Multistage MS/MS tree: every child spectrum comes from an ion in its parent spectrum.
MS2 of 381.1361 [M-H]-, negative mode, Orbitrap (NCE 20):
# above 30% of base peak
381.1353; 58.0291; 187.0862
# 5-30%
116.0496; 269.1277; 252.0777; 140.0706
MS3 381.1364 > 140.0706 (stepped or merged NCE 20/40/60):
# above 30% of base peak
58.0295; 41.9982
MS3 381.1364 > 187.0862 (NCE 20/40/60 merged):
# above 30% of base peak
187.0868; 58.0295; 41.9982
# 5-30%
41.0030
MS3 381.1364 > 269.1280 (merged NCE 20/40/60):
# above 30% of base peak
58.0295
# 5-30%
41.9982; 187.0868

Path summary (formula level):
C22H22ClN2O2- -(C15H12ClN)-> C7H10NO2-
C22H22ClN2O2- -(C6H5Cl)-> C16H17N2O2-
Formula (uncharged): C22H23ClN2O2
SMILES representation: O=C(CCc1c[nH]c2ccccc12)N1CCC(O)(c2ccc(Cl)cc2)CC1
